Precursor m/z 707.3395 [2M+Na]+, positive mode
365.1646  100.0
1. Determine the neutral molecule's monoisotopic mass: 342.1744
2. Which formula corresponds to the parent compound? C20H23FN2O2
3. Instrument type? Bruker timsTOF Pro 2
4. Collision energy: stepped 20/40/60 eV
5. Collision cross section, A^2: 265.1
